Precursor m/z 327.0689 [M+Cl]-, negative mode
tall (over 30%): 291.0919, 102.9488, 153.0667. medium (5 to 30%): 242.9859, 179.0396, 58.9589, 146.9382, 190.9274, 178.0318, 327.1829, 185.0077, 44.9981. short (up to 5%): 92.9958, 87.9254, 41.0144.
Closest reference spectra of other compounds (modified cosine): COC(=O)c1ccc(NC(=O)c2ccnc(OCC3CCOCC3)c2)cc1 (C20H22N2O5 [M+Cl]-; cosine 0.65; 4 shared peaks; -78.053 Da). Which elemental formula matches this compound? C13H16N4O2S. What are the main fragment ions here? 291.0919 C13H15N4O2S-; 179.0396 C7H7N4S-; 178.0318 C7H6N4S-. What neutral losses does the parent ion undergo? ClH (hydrogen chloride) to 291.0919. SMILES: Cn1cc(-c2csc(NC(=O)C3CCOCC3)n2)cn1. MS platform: Orbitrap ID-X, MSn scans merged into one pseudo-MS2. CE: merged NCE 15/20/40/60.
